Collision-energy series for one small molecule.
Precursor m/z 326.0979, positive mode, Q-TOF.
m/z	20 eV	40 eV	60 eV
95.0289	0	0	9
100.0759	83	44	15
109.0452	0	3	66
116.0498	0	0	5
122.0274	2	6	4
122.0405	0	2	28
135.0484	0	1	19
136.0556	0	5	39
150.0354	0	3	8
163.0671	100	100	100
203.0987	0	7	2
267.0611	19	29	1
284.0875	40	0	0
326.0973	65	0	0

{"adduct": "[M+H]+", "fragments": "284.0875 C12H15FN3O2S+, 267.0611 C12H12FN2O2S+, 163.0671 C9H8FN2+, 109.0452 C7H6F+, 100.0759 C5H10NO+", "formula": "C14H16FN3O3S", "smiles": "CC(=O)NCCCS(=O)(=O)c1nccn1-c1cccc(F)c1"}
